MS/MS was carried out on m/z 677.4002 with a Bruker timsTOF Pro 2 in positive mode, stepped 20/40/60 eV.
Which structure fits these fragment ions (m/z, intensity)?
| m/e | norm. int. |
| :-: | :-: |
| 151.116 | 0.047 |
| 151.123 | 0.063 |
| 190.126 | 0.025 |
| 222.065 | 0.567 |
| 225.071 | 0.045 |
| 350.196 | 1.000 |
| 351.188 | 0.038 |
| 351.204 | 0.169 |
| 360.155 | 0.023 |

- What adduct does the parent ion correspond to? [2M+Na]+
- Exact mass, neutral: 327.2059
- Determine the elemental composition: C18H25N5O
- Please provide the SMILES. CN(C)C1CCCN(C(=O)NCc2ccccc2-n2cccn2)C1
- Assigned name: 3-(dimethylamino)-N-{[2-(1H-pyrazol-1-yl)phenyl]methyl}piperidine-1-carboxamide
